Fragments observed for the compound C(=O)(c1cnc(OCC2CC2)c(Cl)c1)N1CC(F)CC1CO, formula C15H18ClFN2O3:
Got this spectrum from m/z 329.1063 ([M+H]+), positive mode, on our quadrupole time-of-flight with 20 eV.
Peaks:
High: 210.032 [C10H9ClNO2+], 102.072 [C5H9FN+], 329.107 [C15H19ClFN2O3+]
Mid: 155.985 [C6H3ClNO2+], 275.060 [C11H13ClFN2O3+]
Low: 257.049 [C11H11ClFN2O2+], 82.065 [C5H8N+]
Collision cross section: 180.6
